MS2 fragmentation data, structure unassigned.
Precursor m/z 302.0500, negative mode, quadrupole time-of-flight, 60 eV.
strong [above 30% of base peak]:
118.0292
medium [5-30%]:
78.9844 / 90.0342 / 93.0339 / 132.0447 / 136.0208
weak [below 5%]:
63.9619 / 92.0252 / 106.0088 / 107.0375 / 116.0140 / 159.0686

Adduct [M-H]- -> M = 302.0500 + 1.0073 = 303.0573 Da
Formula: C12H14FNO5S, -1.3 ppm, RDBE 6 (one of 51 candidates at 10 ppm).
Explaining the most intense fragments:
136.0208 C7H3FNO-, loss of C5H10O4S
118.0292 C7H4NO-, loss of C5H9FO4S
93.0339 C6H5O-, loss of C6H8FNO4S
92.0252 C6H4O-, loss of C6H9FNO4S
90.0342 C6H4N-, loss of C6H9FO5S
Output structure O=S(C)(=O)C(C)(C)C(=O)Nc1cc(C(=O)O)ccc1F, formula C12H14FNO5S.
